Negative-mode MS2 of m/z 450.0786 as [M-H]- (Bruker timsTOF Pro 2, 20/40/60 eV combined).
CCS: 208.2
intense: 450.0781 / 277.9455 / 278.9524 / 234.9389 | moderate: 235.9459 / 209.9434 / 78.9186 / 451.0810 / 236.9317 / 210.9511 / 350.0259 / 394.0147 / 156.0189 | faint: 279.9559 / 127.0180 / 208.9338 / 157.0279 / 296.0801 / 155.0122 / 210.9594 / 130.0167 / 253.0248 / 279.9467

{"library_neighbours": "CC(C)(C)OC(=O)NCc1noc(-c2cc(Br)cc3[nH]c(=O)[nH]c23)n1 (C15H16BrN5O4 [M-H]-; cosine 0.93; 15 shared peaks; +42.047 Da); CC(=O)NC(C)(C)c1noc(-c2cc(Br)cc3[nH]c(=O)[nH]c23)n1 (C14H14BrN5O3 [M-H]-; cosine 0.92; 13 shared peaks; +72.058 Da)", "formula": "C18H22BrN5O4", "diagnostic_ions": "78.9186 = bromide", "groups": "carbamate, benzene ring, imidazole, aryl bromide", "smiles": "CC(C)C(NC(=O)OC(C)(C)C)c1noc(-c2cc(Br)cc3[nH]c(=O)[nH]c23)n1"}
